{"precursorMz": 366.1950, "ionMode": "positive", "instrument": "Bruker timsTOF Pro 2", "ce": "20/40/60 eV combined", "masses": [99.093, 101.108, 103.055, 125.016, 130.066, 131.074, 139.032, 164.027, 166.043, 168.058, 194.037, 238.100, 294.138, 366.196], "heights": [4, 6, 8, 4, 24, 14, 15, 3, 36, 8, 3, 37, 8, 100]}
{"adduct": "[M+H]+", "formula": "C19H28ClN3O2", "fragments": "294.138 C15H21ClN3O+; 238.100 C13H17ClNO+; 168.058 C9H11ClN+; 166.043 C9H9ClN+; 139.032 C8H8Cl+; 131.074 C9H9N+; 130.066 C9H8N+; 103.055 C8H7+", "smiles": "CN1CCN(C(=O)CN2CC(c3ccccc3Cl)OCC2(C)C)CC1"}
